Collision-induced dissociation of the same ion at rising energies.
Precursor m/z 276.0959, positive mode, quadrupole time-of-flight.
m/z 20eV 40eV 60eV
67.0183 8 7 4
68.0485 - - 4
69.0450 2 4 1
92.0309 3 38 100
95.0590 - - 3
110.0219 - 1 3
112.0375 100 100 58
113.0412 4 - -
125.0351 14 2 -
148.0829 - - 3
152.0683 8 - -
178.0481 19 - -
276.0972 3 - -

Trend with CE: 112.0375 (C3H5F3N+) dominant early, 92.0309 (C3H4F2N+) dominant late.
Which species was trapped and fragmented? [M+H]+. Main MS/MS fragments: 178.0481 C7H7F3NO+; 125.0351 C5H5N2O2+; 112.0375 C3H5F3N+; 92.0309 C3H4F2N+. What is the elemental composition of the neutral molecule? C11H12F3N3O2. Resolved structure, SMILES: C#CCCN(CC(F)(F)F)C(=O)Nc1conc1C.
